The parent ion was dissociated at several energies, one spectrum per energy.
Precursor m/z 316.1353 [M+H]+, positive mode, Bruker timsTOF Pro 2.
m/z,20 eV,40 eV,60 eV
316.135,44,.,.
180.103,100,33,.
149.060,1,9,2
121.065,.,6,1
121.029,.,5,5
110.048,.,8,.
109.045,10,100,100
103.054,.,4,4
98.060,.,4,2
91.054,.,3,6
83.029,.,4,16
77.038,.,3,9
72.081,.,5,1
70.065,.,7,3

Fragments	109.045 C7H6F+
Formula	C18H18FNO3
Smiles	CN(CC1COc2ccccc2O1)C(=O)Cc1cccc(F)c1
